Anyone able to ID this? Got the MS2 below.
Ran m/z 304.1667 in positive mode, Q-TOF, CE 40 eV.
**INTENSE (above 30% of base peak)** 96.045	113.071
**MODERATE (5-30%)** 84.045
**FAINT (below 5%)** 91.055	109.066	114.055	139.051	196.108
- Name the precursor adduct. [M+H]+
- Mass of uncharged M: 303.1583
- What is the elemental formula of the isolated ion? C16H22N3O3+
- Neutral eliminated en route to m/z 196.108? C7H8O
- Which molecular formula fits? C16H21N3O3
- Give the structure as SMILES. c1c(CNC(=O)NCC(C)Oc2ccccc2C)noc1C
- Name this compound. 3-[(5-methyl-1,2-oxazol-3-yl)methyl]-1-[2-(2-methylphenoxy)propyl]urea
